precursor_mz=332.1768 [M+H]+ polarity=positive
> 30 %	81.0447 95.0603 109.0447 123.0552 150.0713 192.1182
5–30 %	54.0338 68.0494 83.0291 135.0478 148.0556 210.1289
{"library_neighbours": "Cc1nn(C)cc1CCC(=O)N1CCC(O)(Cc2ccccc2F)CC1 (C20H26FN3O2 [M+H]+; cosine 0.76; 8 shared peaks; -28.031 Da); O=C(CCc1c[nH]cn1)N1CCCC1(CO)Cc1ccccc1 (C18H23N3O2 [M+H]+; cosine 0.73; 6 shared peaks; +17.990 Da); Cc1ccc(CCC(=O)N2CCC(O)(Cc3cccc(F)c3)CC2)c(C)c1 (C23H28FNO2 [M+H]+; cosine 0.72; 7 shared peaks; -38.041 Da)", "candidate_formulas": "C18H22FN3O2 (-0.2 ppm), C11H22FN9S (-2.3 ppm), C21H21N3O (+3.2 ppm), C13H22F5N3O (+3.7 ppm); 16 CHNOPSFCl formulas within 5 ppm", "formula": "C18H22FN3O2", "precursor_ion": "C18H23FN3O2+", "fragments": "210.1289 C12H17FNO+; 192.1182 C12H15FN+; 150.0713 C9H9FN+; 123.0552 C6H7N2O+; 109.0447 C7H6F+; 95.0603 C5H7N2+; 81.0447 C4H5N2+; 54.0338 C3H4N+", "groups": "amide; alcohol; benzene ring; piperidine; imidazole; aryl fluoride", "smiles": "O=C(CCc1cnc[nH]1)N1CCC(O)(Cc2ccccc2F)CC1", "instrument": "Orbitrap ID-X, MSn scans merged into one pseudo-MS2", "collision_energy": "NCE 20/30/40/60 merged"}
